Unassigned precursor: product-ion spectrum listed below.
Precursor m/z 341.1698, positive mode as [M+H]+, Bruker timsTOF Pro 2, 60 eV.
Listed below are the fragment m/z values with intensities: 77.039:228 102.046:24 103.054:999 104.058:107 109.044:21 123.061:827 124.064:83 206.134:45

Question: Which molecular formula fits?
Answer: C17H25FN2O2S
Question: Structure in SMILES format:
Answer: O=S1(=O)CCN(C2CCN(CCc3ccccc3F)CC2)CC1
Question: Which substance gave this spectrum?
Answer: 4-{1-[2-(2-fluorophenyl)ethyl]piperidin-4-yl}-1lambda6-thiomorpholine-1,1-dione
